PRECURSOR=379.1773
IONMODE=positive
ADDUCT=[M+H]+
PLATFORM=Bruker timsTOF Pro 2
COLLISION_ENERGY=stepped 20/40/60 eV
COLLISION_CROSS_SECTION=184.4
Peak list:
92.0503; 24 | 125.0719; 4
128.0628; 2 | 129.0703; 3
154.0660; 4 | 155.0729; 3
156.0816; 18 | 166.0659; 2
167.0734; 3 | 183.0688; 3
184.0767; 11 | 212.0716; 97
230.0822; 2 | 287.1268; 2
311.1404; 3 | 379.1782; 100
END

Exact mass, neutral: 378.1692. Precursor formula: C21H23N4O3+. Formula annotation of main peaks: 212.0716 C13H10NO2+; 156.0816 C11H10N+; 92.0503 C6H6N+. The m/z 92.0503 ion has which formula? C6H6N+. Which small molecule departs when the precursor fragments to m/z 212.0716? C8H13N3O. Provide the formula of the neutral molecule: C21H22N4O3. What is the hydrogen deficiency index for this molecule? 13. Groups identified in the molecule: amide, benzene ring, pyridine, morpholine, pyrazole. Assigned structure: O=C(c1cccc(OCc2cccnc2)c1)N1CCOC(Cn2cccn2)C1.
